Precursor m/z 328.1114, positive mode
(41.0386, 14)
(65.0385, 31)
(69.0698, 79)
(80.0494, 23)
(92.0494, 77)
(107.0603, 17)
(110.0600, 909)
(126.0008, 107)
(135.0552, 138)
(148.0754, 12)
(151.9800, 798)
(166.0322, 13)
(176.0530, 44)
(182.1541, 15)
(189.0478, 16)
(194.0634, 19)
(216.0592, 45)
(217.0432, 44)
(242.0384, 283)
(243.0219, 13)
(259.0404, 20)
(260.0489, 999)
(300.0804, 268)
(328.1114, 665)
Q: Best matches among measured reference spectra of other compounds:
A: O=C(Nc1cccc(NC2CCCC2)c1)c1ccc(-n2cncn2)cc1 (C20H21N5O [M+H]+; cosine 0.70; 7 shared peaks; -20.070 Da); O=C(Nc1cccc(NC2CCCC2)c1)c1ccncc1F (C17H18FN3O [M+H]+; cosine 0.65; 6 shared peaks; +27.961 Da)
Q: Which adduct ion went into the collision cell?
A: [M+H]+
Q: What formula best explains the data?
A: C17H17N3O2S
Q: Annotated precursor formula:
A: C17H18N3O2S+
Q: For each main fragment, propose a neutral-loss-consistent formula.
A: 260.0489 C12H10N3O2S+, 242.0384 C12H8N3OS+, 151.9800 C6H2NO2S+
Q: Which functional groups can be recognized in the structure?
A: pyridine; thiophene; pyrimidine
Q: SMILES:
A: O=c1c2sccc2n(CC2CCC2)c(=O)n1Cc1ccccn1
Q: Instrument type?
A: Orbitrap ID-X
Q: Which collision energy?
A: 45% (normalized)
